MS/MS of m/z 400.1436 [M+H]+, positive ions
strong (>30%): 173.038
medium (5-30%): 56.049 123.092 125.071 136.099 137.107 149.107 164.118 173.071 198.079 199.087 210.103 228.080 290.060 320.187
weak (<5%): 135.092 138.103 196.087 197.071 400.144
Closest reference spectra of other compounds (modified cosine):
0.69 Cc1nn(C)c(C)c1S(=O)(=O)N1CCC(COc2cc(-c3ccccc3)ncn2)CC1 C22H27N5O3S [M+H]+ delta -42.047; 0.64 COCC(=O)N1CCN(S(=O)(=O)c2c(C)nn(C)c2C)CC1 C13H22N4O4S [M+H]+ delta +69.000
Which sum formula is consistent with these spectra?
C19H21N5O3S
Proposed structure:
Cc1nn(C)c(C)c1S(=O)(=O)N1CC(n2nc(-c3ccccc3)ccc2=O)C1
Which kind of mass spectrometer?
Orbitrap ID-X
Energy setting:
NCE 45%
